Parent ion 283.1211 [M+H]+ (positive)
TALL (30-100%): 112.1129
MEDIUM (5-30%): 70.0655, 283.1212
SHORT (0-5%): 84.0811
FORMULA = C14H19ClN2O2
PRECURSOR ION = C14H20ClN2O2+
FRAGMENTS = 112.1129 C7H14N+; 70.0655 C4H8N+
GROUPS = amide, phenol, tertiary amine, benzene ring, pyrrolidine, aryl chloride
SMILES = c1c(NC(=O)C2CCCN2CCC)ccc(O)c1Cl
INSTRUMENT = Bruker timsTOF Pro 2
COLLISION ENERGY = 20/40/60 eV combined
CCS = 169.9
